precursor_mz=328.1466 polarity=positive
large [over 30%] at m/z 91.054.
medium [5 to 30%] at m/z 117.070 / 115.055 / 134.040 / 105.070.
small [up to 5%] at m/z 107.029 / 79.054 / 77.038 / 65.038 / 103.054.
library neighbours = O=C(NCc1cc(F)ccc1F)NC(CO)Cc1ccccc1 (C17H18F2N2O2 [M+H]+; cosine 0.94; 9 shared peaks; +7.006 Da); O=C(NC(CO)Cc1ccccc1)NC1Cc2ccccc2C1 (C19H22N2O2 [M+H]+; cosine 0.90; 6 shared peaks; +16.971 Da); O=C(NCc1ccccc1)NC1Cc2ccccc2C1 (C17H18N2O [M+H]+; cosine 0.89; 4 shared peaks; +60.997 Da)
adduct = [M+H]+
formula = C18H18FN3O2
rdbe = 11
smiles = c1ccccc1CC(CO)NC(=O)NCc1cc(C#N)ccc1F
instrument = Bruker timsTOF Pro 2
collision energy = 60 eV
ccs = 176.2
